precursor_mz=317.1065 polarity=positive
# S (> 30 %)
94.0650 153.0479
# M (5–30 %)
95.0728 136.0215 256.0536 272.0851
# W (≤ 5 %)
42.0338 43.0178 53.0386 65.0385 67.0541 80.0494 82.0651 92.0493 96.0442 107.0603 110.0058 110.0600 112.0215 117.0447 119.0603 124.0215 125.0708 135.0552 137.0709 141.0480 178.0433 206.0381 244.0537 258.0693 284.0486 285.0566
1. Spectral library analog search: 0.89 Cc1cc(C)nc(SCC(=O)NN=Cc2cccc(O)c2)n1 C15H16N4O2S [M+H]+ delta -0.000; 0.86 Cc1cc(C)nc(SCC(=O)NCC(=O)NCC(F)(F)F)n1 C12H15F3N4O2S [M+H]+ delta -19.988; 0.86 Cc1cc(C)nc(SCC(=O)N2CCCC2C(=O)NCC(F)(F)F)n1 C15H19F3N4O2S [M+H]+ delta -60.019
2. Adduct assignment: [M+H]+
3. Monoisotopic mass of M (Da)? 316.0994
4. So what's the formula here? C15H16N4O2S
5. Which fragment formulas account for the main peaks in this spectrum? 272.0851 C14H14N3OS+; 256.0536 C13H10N3OS+; 153.0479 C7H9N2S+; 95.0728 C6H9N+; 94.0650 C6H8N+
6. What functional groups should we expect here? amide; nitrile; thioether; furan; pyrimidine
7. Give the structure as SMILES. Cc1cc(C)nc(SCC(=O)Nc2oc(C)c(C)c2C#N)n1
8. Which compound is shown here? N-(3-cyano-4,5-dimethyl-2-furyl)-2-[(4,6-dimethyl-2-pyrimidinyl)sulfanyl]acetamide
9. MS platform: Orbitrap ID-X
10. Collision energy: NCE 60%
